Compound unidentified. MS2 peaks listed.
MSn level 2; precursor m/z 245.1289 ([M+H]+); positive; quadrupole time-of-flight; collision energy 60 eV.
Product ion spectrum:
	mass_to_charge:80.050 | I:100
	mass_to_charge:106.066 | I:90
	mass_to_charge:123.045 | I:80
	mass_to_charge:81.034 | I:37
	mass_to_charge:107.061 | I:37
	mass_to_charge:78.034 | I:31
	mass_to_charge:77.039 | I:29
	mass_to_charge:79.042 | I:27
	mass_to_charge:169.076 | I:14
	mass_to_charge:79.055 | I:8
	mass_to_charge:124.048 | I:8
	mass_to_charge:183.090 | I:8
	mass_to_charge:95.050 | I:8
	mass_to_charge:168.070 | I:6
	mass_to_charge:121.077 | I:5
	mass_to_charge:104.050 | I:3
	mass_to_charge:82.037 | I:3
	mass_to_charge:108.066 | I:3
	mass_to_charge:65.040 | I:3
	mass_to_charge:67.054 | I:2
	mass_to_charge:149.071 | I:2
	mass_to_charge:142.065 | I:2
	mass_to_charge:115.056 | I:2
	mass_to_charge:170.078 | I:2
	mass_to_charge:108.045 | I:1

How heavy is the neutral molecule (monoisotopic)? 244.1212. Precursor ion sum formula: C14H17N2O2+. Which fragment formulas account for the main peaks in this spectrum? 123.045 C7H7O2+, 107.061 C6H7N2+, 106.066 C7H8N+, 81.034 C5H5O+, 80.050 C5H6N+. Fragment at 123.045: C7H7O2+. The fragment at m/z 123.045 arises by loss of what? C7H10N2. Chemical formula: C14H16N2O2. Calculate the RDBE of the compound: 8. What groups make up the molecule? amide, pyridine, furan. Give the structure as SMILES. Cc1cc(C(=O)NC(C)c2cccnc2)c(C)o1.
